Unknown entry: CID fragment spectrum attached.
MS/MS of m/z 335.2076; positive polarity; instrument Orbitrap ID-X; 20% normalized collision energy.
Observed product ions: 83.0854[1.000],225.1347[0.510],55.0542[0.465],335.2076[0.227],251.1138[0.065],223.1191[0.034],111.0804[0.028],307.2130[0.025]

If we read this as [M+H]+, the neutral should be 335.2076 - 1.0073 = 334.2003 Da.
Accurate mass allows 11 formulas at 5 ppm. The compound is C17H26N4O3 (-0.5 ppm, 7 rings plus double bonds).
What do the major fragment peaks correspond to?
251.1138 C11H15N4O3+, loss of C6H12
225.1347 C10H17N4O2+, loss of C7H10O
223.1191 C10H15N4O2+, loss of C7H12O
83.0854 C6H11+, loss of C11H16N4O3
55.0542 C4H7+, loss of C13H20N4O3
Conclusion: ethyl 3-[1-(2-ethyl-2-methylbut-3-enoyl)piperidin-4-yl]-1H-1,2,4-triazole-5-carboxylate, C17H26N4O3, C=CC(C)(CC)C(=O)N1CCC(c2nc(C(=O)OCC)n[nH]2)CC1.
